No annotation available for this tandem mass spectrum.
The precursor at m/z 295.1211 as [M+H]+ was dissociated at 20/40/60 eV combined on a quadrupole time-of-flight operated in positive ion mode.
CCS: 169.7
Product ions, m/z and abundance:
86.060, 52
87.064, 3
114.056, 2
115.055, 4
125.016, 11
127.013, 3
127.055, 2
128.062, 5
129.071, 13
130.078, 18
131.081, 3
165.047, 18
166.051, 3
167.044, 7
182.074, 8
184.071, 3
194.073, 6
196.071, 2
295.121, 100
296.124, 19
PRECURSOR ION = C15H20ClN2O2+
FORMULA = C15H19ClN2O2
SMILES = O=C(C1CNCCO1)N1CCCC1c1ccc(Cl)cc1
